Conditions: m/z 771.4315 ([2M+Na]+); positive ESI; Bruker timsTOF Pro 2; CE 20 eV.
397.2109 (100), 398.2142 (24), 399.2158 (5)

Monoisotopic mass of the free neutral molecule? 374.2206. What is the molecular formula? C21H30N2O4. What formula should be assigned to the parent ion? C42H60N4NaO8+. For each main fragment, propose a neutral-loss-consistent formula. 397.2109 C21H30N2NaO4+. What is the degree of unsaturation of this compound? 8.
